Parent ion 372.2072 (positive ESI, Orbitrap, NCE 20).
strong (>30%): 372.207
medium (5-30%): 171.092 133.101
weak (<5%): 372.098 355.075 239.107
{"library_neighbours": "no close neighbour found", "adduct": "[M+H]+", "candidate_formulas": "C24H25N3O (+0.4 ppm), C14H23F2N9O (+1.5 ppm), C12H28F2N7O2P (-2.9 ppm), C15H31ClFN3O4 (+3.3 ppm), C14H31FN3O5P (+3.7 ppm); 26 CHNOPSFCl formulas within 5 ppm", "formula": "C24H25N3O", "rdbe": "14", "class": "Phenylbenzimidazoles", "smiles": "c1c(NCc2ccc(C(C)C)cc2)ccc2c1ncn2-c1ccc(OC)cc1"}
